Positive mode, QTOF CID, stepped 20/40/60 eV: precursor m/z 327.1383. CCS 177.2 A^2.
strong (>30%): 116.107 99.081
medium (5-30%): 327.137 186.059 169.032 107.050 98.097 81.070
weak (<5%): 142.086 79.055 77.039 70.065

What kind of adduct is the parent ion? [M+H]+. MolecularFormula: C15H22N2O4S. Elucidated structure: CC(NC(=O)NCc1ccc(S(C)(=O)=O)cc1)C1CCCO1.
